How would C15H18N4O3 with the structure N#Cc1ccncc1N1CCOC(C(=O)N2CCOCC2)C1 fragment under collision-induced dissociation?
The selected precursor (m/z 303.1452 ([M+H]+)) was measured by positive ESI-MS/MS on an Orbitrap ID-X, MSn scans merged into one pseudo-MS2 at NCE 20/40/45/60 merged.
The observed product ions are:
30-100% | 188.082, 303.145
5-30% | 70.028, 78.034, 88.075, 132.055, 133.076, 158.071, 160.087, 170.071
0-5% | 105.045, 160.050
